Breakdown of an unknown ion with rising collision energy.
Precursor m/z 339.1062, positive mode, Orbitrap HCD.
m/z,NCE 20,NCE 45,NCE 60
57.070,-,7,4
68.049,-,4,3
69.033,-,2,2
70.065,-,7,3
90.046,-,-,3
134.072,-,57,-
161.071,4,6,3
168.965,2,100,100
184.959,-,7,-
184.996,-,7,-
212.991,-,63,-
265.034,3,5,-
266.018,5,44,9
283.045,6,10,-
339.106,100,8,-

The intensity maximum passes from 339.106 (C16H24BrN2O+) at low energy to 168.965 (C7H6Br+) at high energy.
In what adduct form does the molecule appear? [M+H]+. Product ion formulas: 266.018 C12H13BrNO+; 212.991 C9H10BrO+; 168.965 C7H6Br+; 134.072 C9H10O+. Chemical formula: C16H23BrN2O. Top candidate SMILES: CCOc1ccc(Br)cc1CNC1CN2CCC1CC2.
